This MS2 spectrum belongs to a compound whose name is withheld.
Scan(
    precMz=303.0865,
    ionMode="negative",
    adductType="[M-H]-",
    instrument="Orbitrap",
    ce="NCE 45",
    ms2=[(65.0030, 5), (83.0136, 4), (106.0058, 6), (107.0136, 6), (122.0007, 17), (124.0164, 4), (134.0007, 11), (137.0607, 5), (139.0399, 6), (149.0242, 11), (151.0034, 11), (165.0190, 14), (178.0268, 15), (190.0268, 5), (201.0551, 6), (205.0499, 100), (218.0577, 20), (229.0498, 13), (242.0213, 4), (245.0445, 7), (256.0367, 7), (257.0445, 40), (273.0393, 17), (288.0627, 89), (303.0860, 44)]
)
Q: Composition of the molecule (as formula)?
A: C16H16O6
Q: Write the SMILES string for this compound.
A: COC1=CC(=O)CC(C)C12Oc1cc(OC)cc(O)c1C2=O
